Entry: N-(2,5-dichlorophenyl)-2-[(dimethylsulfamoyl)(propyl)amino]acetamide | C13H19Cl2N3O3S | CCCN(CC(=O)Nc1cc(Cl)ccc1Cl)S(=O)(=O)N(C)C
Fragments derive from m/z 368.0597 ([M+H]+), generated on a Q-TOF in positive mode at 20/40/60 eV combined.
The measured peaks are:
# mz	relative abundance	Ion
72.081	0.21	C4H10N+
108.012	0.48	C2H6NO2S+
132.961	0.36
136.043	0.16	C4H10NO2S+
153.022	0.07
159.972	0.41	C6H4Cl2N+
173.988	0.17
179.086	1.00	C6H15N2O2S+
295.007	0.32	C10H13Cl2N2O2S+
323.003	0.38	C11H13Cl2N2O3S+
